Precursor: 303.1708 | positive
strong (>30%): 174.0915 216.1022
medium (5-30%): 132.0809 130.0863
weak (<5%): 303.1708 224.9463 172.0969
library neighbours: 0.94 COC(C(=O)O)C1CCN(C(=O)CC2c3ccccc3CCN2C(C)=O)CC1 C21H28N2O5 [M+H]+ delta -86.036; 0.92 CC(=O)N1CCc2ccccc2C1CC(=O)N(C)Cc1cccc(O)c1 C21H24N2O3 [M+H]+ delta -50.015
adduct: [M+H]+
formula: C17H22N2O3
smiles: CC(=O)N1CCc2ccccc2C1CC(=O)N1CC(C)(O)C1
instrument: Orbitrap ID-X
collision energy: 20% (normalized)
